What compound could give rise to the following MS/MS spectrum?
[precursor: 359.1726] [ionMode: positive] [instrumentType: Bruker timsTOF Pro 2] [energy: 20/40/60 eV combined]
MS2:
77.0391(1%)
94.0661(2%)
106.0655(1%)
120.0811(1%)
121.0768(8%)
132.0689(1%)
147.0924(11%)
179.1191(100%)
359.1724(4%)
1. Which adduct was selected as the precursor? [M+H]+
2. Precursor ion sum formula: C18H23N4O4+
3. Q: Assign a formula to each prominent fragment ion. 179.1191 C10H15N2O+, 147.0924 C9H11N2+, 121.0768 C7H9N2+
4. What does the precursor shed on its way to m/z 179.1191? C8H8N2O3
5. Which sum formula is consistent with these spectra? C18H22N4O4
6. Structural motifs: carboxylic acid; amide; methoxy; pyridine; pyrazole
7. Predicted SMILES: COCCn1cc2c(n1)C(NC(=O)c1ccc(C(=O)O)c(C)n1)CCC2
